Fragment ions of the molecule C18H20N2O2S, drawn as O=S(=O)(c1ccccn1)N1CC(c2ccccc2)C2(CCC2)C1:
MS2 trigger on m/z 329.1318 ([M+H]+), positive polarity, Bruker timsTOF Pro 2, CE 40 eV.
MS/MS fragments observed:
mass_to_charge: [78.0341, 80.0498, 91.0545, 96.0447, 96.0811, 105.0704, 107.0609, 115.0550, 117.0706, 119.0735, 128.0629, 129.0705, 143.0859, 144.0837, 158.0970, 171.0232, 186.1280]
h: [100, 6, 32, 5, 6, 3, 37, 4, 7, 4, 9, 32, 7, 4, 4, 30, 9]
annotation: ["C5H4N+", "C5H6N+", "C7H7+", null, "C6H10N+", "C8H9+", null, "C9H7+", "C9H9+", "C8H9N+", "C10H8+", "C10H9+", "C11H11+", null, "C11H12N+", null, "C13H16N+"]
Ion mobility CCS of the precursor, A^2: 173.2
